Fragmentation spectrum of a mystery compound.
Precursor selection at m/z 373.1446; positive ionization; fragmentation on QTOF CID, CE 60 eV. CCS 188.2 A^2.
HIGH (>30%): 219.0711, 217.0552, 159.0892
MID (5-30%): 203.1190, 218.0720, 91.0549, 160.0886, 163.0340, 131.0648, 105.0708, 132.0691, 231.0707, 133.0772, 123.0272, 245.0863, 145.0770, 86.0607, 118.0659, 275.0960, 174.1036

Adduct [M+H]+ -> M = 373.1446 - 1.0073 = 372.1373 Da
Formula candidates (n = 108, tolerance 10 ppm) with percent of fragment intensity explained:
C17H26ClN2O3P +1.0 ppm, 91%
C17H20N6O2S +1.3 ppm, 100%
C14H21FN6O3S -1.8 ppm, 92%
C15H25N4O3PS -3.2 ppm, 94%
C12H21ClN10S +3.6 ppm, 93%
C17H20N6O2S is favoured by the fragmentation data (+1.3 ppm; RDBE 11).
Assigned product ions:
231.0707 C11H11N4S+, loss of C6H10N2O2
219.0711 C10H11N4S+, loss of C7H10N2O2
217.0552 C10H9N4S+, loss of C7H12N2O2
160.0886 C9H10N3+, loss of C8H11N3O2S
91.0549 C7H7+, loss of C10H14N6O2S
Hence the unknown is Cc1nc(CSc2nnc(N3CCOCC3)n2-c2ccccc2C)no1, corresponding to C17H20N6O2S.
